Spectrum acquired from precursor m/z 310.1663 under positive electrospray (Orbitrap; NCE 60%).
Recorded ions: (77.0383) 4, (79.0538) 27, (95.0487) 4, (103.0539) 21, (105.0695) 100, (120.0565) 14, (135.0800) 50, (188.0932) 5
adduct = [M+H]+
formula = C17H19N5O
smiles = COc1ccccc1CCNc1cc(-n2cc(C)cn2)ncn1
